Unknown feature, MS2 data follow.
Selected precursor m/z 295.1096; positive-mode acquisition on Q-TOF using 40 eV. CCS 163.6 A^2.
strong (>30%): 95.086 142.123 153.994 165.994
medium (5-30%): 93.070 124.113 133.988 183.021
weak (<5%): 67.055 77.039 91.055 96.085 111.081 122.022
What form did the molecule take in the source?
[M+H]+
Q: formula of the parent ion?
C12H18F3N2OS+
Formula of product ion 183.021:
C5H6F3N2S+
What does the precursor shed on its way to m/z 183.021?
C7H12O
Determine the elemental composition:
C12H17F3N2OS
Q: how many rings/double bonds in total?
4
Compound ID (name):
[2-({[4-(trifluoromethyl)-1,3-thiazol-2-yl]methyl}amino)cyclohexyl]methanol
Which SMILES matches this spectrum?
OCC1CCCCC1NCc1nc(C(F)(F)F)cs1
